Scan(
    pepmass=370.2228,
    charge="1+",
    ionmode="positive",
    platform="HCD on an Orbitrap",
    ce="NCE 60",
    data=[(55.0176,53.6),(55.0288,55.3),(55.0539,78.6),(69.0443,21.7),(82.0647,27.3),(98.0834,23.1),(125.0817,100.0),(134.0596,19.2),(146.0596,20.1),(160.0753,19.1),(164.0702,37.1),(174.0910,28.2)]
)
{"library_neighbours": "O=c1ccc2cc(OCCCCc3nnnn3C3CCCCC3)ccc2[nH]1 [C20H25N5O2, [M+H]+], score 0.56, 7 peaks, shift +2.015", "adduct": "[M+H]+", "candidate_formulas": "C19H31NO6 (+1.0 ppm), C20H35NOS2 (-1.3 ppm), C20H27N5O2 (-2.6 ppm); 17 CHNOPSFCl formulas within 5 ppm", "formula": "C20H27N5O2", "fragments": "174.0910 C11H12NO+; 164.0702 C9H10NO2+; 160.0753 C10H10NO+; 146.0596 C9H8NO+; 134.0596 C8H8NO+; 125.0817 C5H9N4+; 55.0539 C4H7+; 55.0176 C3H3O+", "class": "Organoheterocyclic compounds > Quinolines and derivatives > Quinolones and derivatives", "groups": "lactam, benzene ring", "smiles": "O=C1CCc2cc(OCCCCc3nnnn3C3CCCCC3)ccc2N1", "name": "cilostazol"}
